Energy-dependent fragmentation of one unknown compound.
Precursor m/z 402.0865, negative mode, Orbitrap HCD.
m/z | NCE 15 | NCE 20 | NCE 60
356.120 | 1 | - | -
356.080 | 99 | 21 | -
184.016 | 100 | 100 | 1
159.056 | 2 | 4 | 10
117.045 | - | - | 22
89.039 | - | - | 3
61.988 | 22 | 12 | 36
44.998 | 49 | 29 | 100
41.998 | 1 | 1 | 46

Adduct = [M+HCOO]-
Fragments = 356.080 C18H15ClN3O3-; 184.016 C8H7ClNO2-; 159.056 C9H7N2O-; 117.045 C7H5N2-; 41.998 CNO-
Formula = C18H16ClN3O3
Smiles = COc1cc(Cl)cc(C(=O)NCCc2nnc(-c3ccccc3)o2)c1
